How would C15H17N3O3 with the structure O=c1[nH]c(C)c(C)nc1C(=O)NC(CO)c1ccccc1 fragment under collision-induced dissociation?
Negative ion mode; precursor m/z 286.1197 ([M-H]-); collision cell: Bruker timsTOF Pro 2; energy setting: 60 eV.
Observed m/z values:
mz 123.0567 abund 100; mz 108.0330 abund 11; mz 121.0401 abund 11; mz 95.0614 abund 11; mz 148.0501 abund 6; mz 96.0465 abund 4; mz 122.0480 abund 3
Collision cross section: 173.2
